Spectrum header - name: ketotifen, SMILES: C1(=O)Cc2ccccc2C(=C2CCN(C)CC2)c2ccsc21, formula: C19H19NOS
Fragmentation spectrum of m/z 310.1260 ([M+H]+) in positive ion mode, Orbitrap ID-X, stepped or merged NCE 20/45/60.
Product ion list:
       idx        M/Z  Abund (%)        ion
===========================================
         1    310.126      100.0 C19H20NOS+
         2    213.037        4.7   C13H9OS+
         3    197.042        3.1    C13H9S+
         4     97.088        7.8    C6H11N+
         5     96.080       62.5    C6H10N+
         6     94.065        3.6     C6H8N+
         7     82.065        7.6     C5H8N+
         8     44.049        5.9     C2H6N+
